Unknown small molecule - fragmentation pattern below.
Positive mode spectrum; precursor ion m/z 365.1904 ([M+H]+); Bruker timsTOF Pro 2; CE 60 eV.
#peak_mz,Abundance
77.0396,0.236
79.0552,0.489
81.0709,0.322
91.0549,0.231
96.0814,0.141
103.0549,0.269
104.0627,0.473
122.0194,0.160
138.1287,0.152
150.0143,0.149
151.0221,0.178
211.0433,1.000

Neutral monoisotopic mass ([M+H]+): 365.1904 - 1.0073 = 364.1831 Da
55 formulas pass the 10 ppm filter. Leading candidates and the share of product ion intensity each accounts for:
C19H28N2O3S +2.9 ppm, 100%
C11H24N8O6 +3.4 ppm, 89%
C14H29ClN6OS +5.3 ppm, 88%
The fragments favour C19H28N2O3S (+2.9 ppm; RDBE 7).
Major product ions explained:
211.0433 C10H11O3S+, loss of C9H18N2
104.0627 C8H8+, loss of C11H21N2O3S
103.0549 C8H7+, loss of C11H22N2O3S
91.0549 C7H7+, loss of C12H22N2O3S; benzyl/tropylium
81.0709 C6H9+, loss of C13H20N2O3S
79.0552 C6H7+, loss of C13H22N2O3S
77.0396 C6H5+, loss of C13H24N2O3S; phenyl
Explained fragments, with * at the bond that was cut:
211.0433 *C(=O)c1ccc(CC)c(S(C)(=O)=O)c1
104.0627 *c1ccc(CC)c(*)c1
103.0549 *c1ccc(CC)c(*)c1
Final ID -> CCc1ccc(C(=O)NCC2CCCCN2C2CC2)cc1S(C)(=O)=O | C19H28N2O3S
